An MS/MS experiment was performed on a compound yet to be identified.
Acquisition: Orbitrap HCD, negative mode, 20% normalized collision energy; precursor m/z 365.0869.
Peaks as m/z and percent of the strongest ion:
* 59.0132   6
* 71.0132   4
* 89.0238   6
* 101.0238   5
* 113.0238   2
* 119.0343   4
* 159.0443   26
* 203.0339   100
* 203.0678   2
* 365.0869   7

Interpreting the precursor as [M-H]- gives M = 365.0869 + 1.0073, i.e. 366.0942 Da.
Filtering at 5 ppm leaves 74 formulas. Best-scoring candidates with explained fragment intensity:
C9H21F2N4O5PS +0.9 ppm, 99%
C18H19FO5S +1.2 ppm, 99%
C10H15FN6O8 +1.7 ppm, 99%
C11H11FN10O4 -1.9 ppm, 100%
C17H18O9 -2.5 ppm, 99%
Result: C17H18O9 (-2.5 ppm, RDBE 9). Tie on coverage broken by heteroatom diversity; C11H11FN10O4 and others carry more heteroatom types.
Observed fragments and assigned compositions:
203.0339 C11H7O4-, loss of an anhydrohexose (C6H10O5)
159.0443 C10H7O2-, loss of C7H10O7
101.0238 C4H5O3-, loss of C13H12O6
89.0238 C3H5O3-, loss of C14H12O6
59.0132 C2H3O2-, loss of C15H14O7; acetate or sugar cross-ring ion
Structural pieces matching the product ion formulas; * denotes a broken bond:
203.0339 *Oc1cc2occc2cc1C=CC(=O)O
159.0443 *C=Cc1cc2ccoc2cc1O*
101.0238 *C(O)C(O)C(*)CO
Solution: Psoralenoside (C17H18O9), SMILES O=C(O)C=Cc1cc2ccoc2cc1OC1OC(CO)C(O)C(O)C1O.
Which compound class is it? Organic oxygen compounds > Organooxygen compounds
Most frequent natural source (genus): Cullen
